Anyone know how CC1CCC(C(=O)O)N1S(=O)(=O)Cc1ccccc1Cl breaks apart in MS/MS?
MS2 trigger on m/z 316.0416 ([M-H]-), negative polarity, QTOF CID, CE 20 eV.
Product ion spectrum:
strong (>30%): 128.071 316.042
medium (5-30%): 125.016 188.978 236.085
weak (<5%): 169.006 234.069
Collision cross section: 165.0
